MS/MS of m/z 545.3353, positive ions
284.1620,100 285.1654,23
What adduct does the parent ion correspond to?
[2M+Na]+
Give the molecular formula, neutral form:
C16H23NO2
Instrument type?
Bruker timsTOF Pro 2
CE:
stepped 20/40/60 eV
CCS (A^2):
235.2
